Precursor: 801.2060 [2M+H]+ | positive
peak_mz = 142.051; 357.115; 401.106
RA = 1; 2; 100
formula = C19H14F2N4O4
rdbe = 14
smiles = O=C(Nc1ccc(-c2noc(=O)[nH]2)cc1)C1CC(=O)N(c2ccc(F)cc2F)C1
instrument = Bruker timsTOF Pro 2
collision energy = 20 eV
ccs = 272.3
